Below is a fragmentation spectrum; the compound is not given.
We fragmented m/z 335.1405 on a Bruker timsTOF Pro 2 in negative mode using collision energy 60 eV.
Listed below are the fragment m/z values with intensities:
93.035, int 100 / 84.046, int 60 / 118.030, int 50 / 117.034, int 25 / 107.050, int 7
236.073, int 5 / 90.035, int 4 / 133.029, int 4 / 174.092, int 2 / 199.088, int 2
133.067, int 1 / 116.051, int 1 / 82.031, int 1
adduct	[M-H]-
formula	C20H20N2O3
name	N-(2,3-dihydro-1-benzofuran-3-yl)-3-[(2-oxopyrrolidin-1-yl)methyl]benzamide
smiles	O=C(NC1COc2ccccc21)c1cccc(CN2CCCC2=O)c1
